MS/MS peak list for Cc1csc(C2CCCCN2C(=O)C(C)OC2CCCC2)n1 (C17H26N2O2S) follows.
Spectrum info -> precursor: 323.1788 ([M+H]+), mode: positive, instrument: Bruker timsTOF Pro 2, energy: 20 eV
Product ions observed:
84.081: 3 / 142.087: 3 / 166.070: 2 / 183.096: 12 / 209.111: 12 / 237.106: 5 / 255.117: 100 / 323.179: 66
CCS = 175.2
